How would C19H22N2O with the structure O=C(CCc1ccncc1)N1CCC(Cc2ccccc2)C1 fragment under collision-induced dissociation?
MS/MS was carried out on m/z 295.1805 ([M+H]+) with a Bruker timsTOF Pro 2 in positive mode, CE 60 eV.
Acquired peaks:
abundant, over 30%: [106.0654 [C7H8N+]]
less abundant, 5 to 30%: [77.0394 [C6H5+], 78.0350 [C5H4N+], 79.0547 [C6H7+]]
low abundance, up to 5%: [80.0500 [C5H6N+], 91.0545 [C7H7+], 93.0576 [C6H7N+]]
